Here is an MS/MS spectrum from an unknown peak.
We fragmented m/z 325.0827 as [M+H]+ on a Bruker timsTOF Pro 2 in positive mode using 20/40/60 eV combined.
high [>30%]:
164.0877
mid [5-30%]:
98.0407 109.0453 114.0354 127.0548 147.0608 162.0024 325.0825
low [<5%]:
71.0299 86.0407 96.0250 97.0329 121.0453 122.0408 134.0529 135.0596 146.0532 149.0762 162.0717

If [M+H]+ is correct, the neutral compound is 325.0827 - 1.0073 = 324.0754 Da.
Accurate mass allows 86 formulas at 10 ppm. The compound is C15H14F2N2O2S (+3.1 ppm, 9 rings plus double bonds).
Annotated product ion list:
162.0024 C5H5FNO2S+, loss of C10H10FN
147.0608 C10H8F+, loss of C5H7FN2O2S
146.0532 C10H7F+, loss of C5H8FN2O2S
127.0548 C10H7+, loss of C5H8F2N2O2S
109.0453 C7H6F+, loss of C8H9FN2O2S; fluorobenzyl
The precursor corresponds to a C15H14F2N2O2S species with structure c1(C2CCCN2S(=O)(=O)c2cncc(F)c2)cccc(F)c1.
